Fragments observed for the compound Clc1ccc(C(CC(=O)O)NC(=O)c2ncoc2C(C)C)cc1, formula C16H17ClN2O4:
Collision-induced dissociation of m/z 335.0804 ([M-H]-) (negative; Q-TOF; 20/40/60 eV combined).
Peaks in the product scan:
335.0796 100.0 <C16H16ClN2O4->; 181.0061 2.8 <C9H6ClO2->; 153.0670 74.6 <C7H9N2O2->; 125.0725 19.3 <C6H9N2O->; 110.0611 4.8 <C6H8NO->; 80.0499 3.3 <C5H6N->
